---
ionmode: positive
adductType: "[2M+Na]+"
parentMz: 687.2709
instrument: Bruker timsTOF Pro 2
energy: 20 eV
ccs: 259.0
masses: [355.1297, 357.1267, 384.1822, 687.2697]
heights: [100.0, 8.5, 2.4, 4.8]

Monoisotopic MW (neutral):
332.1404
Which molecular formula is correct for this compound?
C17H21ClN4O
Major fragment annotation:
355.1297 C17H21ClN4NaO+
